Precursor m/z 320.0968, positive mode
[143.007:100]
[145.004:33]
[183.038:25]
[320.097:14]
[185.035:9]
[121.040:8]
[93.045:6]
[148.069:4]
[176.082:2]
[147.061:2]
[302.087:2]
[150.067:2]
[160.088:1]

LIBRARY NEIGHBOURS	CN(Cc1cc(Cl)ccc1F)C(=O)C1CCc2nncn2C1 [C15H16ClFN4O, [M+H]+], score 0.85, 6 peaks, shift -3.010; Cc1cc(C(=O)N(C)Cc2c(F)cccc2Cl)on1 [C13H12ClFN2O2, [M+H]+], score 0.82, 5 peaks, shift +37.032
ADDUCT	[M+H]+
FORMULA	C16H15ClFN3O
PRECURSOR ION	C16H16ClFN3O+
FRAGMENTS	183.038 C10H9ClF+, 148.069 C10H9F+, 143.007 C7H5ClF+, 121.040 C6H5N2O+
GROUPS	amide, benzene ring, aryl fluoride, aryl chloride
SMILES	Cc1cnc(C(=O)N(Cc2c(F)cccc2Cl)C2CC2)cn1
NAME	N-[(2-chloro-6-fluorophenyl)methyl]-N-cyclopropyl-5-methylpyrazine-2-carboxamide
INSTRUMENT	Bruker timsTOF Pro 2
COLLISION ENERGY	20 eV
CCS	166.1
